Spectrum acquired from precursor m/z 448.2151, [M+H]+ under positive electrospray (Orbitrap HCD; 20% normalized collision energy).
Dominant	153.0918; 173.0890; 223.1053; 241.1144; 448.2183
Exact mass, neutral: 447.2082
Candidate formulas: C22H27F2N5O3 (-0.8 ppm), C18H31F5N3O2P (+0.9 ppm), C13H35ClN9O2PS (+4.0 ppm); 67 CHNOPSFCl formulas within 5 ppm
Give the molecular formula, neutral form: C22H27F2N5O3
Structure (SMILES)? CC(F)(F)c1ccc(Cn2cc(CCNC(=O)C34CCC(C(=O)O)(CC3)CC4)nn2)nc1
